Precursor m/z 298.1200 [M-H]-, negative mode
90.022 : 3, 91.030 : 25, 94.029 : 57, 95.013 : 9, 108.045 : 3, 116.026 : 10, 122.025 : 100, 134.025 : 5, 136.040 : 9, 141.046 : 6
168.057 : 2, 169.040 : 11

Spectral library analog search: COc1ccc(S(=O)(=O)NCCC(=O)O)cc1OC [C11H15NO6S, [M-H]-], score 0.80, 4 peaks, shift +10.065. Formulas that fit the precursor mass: C16H17N3O3 (+1.0 ppm), C12H21F3NO2P (+3.6 ppm), C11H23FNO5P (-8.4 ppm); 32 CHNOPSFCl formulas within 10 ppm. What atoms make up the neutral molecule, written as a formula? C16H17N3O3. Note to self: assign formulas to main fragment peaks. 116.026 C6H2N3-; 94.029 C5H4NO-; 91.030 C5H3N2-. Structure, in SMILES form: COc1ccc(NC(=O)c2cc(C#N)c[nH]2)cc1OC(C)C. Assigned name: 4-cyano-N-[4-methoxy-3-(propan-2-yloxy)phenyl]-1H-pyrrole-2-carboxamide. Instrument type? Bruker timsTOF Pro 2. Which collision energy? 60 eV. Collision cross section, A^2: 178.0.
